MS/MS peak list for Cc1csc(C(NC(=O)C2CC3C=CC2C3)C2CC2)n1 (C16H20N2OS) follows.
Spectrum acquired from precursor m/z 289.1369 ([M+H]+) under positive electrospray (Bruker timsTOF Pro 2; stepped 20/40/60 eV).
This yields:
152.0535:100 223.0907:33 137.0300:27 150.0377:24 289.1379:8 93.0706:7 112.0222:5 77.0394:4 91.0551:4 113.0296:3
